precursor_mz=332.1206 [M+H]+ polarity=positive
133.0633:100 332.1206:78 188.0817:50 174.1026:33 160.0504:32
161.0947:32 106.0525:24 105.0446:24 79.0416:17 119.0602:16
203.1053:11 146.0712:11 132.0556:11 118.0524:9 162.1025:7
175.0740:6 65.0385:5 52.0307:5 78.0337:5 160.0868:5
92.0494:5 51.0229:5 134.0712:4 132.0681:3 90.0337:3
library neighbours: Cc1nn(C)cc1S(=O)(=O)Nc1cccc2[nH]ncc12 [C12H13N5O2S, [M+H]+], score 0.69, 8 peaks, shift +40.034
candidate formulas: C17H15F2N3O2 (+0.3 ppm), C12H13N9O3 (-2.5 ppm), C10H12F3N9O (+4.9 ppm); 32 CHNOPSFCl formulas within 5 ppm
formula: C17H15F2N3O2
smiles: CCn1c(NC(=O)COc2ccc(F)cc2F)nc2ccccc21
instrument: Orbitrap ID-X, MSn scans merged into one pseudo-MS2
collision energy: NCE 20/40/45/60 merged
